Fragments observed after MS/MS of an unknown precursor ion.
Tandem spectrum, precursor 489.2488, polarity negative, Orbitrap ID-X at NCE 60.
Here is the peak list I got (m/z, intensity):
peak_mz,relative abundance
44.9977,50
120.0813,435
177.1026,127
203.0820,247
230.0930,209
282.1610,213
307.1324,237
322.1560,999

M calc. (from [M+HCOO]-): 489.2488 - 44.9982 = 444.2506 Da
Of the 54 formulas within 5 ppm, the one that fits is C27H32N4O2 (-4.3 ppm, RDBE 14).
Top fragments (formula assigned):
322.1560 C19H20N3O2-, loss of C9H13NO2
282.1610 C17H20N3O-, loss of C11H13NO3
230.0930 C12H12N3O2-, loss of C16H21NO2
203.0820 C11H11N2O2-, loss of C17H22N2O2
177.1026 C10H13N2O-, loss of C18H20N2O3
120.0813 C8H10N-, loss of C20H23N3O4
Proposed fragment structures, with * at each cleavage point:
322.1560 *C(=O)Cn1c(C(C)C)nc2c(c1=O)CN(Cc1ccccc1)CC2
282.1610 *n1c(C(C)C)nc2c(c1=O)CN(Cc1ccccc1)CC2
230.0930 *C(=O)Cn1c(C(C)C)nc2c(c1=O)CN(*)CC2
120.0813 *Nc1ccc(C)c(C)c1
Everything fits Cc1ccc(NC(=O)Cn2c(C(C)C)nc3c(c2=O)CN(Cc2ccccc2)CC3)cc1C, a C27H32N4O2 molecule.
